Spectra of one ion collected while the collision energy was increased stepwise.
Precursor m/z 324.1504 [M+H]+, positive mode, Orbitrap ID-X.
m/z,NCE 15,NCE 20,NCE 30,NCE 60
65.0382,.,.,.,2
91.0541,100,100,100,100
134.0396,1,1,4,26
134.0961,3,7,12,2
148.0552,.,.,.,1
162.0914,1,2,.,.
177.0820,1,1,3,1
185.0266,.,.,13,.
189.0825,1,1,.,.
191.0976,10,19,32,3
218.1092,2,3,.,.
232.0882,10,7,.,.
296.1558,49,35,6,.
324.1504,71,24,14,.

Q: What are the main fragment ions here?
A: 296.1558 C18H19FN3+, 232.0882 C12H11FN3O+, 191.0976 C11H12FN2+, 185.0266 C11H4FNO+, 134.0961 C9H12N+, 134.0396 C8H5FN+, 91.0541 C7H7+
Q: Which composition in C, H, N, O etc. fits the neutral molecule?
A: C19H18FN3O
Q: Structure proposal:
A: N#Cc1ccc(CN2CCN(Cc3ccccc3)C(=O)C2)c(F)c1
